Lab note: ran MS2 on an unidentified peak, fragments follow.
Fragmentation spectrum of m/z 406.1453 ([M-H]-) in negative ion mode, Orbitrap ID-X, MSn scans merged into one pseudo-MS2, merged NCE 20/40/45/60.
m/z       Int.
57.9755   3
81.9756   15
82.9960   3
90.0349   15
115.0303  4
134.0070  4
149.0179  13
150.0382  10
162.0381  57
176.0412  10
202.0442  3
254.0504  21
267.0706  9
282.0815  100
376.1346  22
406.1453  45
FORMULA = C20H21N7OS
SMILES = Cn1cc(C(CO)Nc2nc(-c3cnccn3)nc3sc4c(c23)CCCC4)cn1
